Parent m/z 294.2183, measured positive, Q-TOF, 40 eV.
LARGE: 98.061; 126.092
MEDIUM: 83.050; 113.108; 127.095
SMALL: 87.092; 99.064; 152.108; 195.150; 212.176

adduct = [M+H]+
neutral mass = 293.2103
precursor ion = C16H28N3O2+
fragments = 126.092 C7H12NO+; 113.108 C6H13N2+; 98.061 C5H8NO+
formula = C16H27N3O2
rdbe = 5
groups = amide; tertiary amine; piperazine
smiles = CC1CC1C(=O)N1CCN(CCNC(=O)C2CCC2)CC1
